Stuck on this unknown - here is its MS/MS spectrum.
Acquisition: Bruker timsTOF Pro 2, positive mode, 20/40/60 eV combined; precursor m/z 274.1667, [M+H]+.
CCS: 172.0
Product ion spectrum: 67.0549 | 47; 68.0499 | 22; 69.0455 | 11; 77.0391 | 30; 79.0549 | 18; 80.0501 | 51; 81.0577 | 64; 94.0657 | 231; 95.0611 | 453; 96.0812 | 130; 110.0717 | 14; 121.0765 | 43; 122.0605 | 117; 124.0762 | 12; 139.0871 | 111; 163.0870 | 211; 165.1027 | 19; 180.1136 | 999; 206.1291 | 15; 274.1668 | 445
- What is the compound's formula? C14H19N5O
- What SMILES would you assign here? Cc1ncc(C(=O)NC(C)c2cn[nH]c2)c(C(C)C)n1
